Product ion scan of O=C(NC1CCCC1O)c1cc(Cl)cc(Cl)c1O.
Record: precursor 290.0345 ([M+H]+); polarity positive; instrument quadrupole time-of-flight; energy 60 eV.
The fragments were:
67.054 8, 72.984 17, 82.945 8, 84.081 32, 96.984 14, 106.945 7, 132.961 100, 188.951 20
